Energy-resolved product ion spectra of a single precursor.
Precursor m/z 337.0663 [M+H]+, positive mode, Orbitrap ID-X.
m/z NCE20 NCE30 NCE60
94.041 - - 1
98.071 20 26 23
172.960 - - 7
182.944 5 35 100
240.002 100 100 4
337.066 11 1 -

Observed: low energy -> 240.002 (C10H11BrNO+) base peak; high energy -> 182.944 (C7H4BrO+) base peak.
Main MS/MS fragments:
240.002 C10H11BrNO+; 182.944 C7H4BrO+; 98.071 C4H8N3+
Candidate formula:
C14H17BrN4O
Give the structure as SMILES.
Cc1nc(C)n(C(C)CNC(=O)c2cccc(Br)c2)n1
